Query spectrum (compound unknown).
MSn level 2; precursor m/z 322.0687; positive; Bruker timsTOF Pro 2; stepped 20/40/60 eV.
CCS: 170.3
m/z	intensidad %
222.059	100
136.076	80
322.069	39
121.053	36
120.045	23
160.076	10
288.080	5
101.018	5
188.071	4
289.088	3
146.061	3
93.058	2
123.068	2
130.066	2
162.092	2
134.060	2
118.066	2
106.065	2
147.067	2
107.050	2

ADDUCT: [M+H]+
FORMULA: C14H15N3O2S2
NAME: 1-(2-methoxyphenyl)-3-[(5-methyl-1,3,4-thiadiazol-2-yl)sulfanyl]pyrrolidin-2-one
SMILES: O(C)c1ccccc1N1CCC(Sc2nnc(C)s2)C1=O
